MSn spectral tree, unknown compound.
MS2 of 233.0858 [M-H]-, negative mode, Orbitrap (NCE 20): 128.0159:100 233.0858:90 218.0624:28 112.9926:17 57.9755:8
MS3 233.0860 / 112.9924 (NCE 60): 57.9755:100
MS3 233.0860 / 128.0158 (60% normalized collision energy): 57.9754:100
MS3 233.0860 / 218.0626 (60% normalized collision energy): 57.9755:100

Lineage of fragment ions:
C11H13N4S-, minus C9H12 gives C2HN4S-
C11H13N4S-, minus C8H9 gives C3H4N4S-
C11H13N4S-, minus CH3 gives C10H10N4S-
What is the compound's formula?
C11H14N4S
Give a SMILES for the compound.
CSc1n[nH]c(NCc2cccc(C)c2)n1
